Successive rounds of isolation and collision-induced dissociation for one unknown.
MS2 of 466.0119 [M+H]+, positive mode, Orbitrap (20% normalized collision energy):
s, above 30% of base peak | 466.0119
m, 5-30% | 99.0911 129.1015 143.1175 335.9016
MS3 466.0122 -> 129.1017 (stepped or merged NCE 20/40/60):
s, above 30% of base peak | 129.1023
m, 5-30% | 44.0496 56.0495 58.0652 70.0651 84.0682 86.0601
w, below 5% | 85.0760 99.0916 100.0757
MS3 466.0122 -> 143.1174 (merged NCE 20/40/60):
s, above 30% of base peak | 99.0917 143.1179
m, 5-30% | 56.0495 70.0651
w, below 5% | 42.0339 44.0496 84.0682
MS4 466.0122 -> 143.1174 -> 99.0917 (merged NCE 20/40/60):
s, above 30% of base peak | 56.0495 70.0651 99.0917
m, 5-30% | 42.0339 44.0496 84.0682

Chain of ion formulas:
C19H22Br2N3O+ -(C13H9Br2N)-> C6H13N2O+
C19H22Br2N3O+ -(C12H7Br2N)-> C7H15N2O+ -(C2H4O)-> C5H11N2+
Formula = C19H21Br2N3O
Class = Benzene and substituted derivatives / Biphenyls and derivatives
Smiles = C(O)(CN1CCNCC1)Cn1c2ccc(Br)cc2c2cc(Br)ccc21
